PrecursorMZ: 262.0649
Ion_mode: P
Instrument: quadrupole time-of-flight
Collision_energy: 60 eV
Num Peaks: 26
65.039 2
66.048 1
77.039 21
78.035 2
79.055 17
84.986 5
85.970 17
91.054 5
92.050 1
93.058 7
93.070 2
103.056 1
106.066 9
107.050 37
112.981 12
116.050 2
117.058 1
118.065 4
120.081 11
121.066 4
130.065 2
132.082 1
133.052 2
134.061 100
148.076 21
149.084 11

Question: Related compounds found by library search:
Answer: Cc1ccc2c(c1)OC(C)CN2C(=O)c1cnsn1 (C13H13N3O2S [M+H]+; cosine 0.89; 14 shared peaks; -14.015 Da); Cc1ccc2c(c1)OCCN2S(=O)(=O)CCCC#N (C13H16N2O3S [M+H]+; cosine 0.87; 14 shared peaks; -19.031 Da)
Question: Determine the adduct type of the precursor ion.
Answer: [M+H]+
Question: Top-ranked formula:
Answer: C12H11N3O2S
Question: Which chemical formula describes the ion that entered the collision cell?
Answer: C12H12N3O2S+
Question: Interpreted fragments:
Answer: 148.076 C9H10NO+, 134.061 C8H8NO+, 107.050 C7H7O+, 79.055 C6H7+, 77.039 C6H5+
Question: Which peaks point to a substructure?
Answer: 77.039 = phenyl
Question: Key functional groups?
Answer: amide; benzene ring
Question: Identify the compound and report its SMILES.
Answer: Cc1ccc2c(c1)OCCN2C(=O)c1cnsn1
